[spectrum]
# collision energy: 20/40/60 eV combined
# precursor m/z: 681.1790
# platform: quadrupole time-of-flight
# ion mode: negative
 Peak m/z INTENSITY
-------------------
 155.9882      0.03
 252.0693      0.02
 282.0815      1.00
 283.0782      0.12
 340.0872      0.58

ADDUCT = [2M-H]-
FORMULA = C15H19NO6S
FRAGMENTS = 340.0872 C15H18NO6S-, 282.0815 C13H16NO4S-
SMILES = CN(CC1=CCCOC1)S(=O)(=O)c1ccc(OCC(=O)O)cc1
NAME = 2-(4-{[(5,6-dihydro-2H-pyran-3-yl)methyl](methyl)sulfamoyl}phenoxy)acetic acid
